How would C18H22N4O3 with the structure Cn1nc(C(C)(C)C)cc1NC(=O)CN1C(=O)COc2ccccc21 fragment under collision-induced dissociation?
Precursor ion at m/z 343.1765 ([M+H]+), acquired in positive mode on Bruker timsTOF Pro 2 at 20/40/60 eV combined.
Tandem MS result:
- Low [≤ 5 %]: 77.039, 190.051
- Mid [5–30 %]: 98.072, 107.050, 162.056
- High [> 30 %]: 134.060, 154.134, 343.177
CCS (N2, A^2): 188.5
